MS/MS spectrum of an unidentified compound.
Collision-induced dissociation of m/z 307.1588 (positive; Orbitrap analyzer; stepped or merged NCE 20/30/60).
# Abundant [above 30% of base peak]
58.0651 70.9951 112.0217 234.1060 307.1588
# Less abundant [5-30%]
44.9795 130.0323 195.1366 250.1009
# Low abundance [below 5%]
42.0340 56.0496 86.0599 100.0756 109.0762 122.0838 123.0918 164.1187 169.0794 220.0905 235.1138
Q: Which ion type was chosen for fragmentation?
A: [M+H]+
Q: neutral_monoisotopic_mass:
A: 306.1514
Q: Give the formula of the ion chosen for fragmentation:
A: C15H23N4OS+
Q: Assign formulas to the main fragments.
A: 234.1060 C12H16N3S+; 112.0217 C5H6NS+; 58.0651 C3H8N+
Q: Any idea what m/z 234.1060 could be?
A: C12H16N3S+
Q: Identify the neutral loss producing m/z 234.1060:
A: C3H7NO
Q: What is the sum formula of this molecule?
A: C15H22N4OS
Q: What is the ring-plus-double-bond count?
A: 7
Q: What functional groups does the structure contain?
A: tertiary amine; morpholine; pyrazole; thiazole
Q: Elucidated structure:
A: Cc1nc(Cn2nc(C)c(C3COCCN3C)c2C)cs1
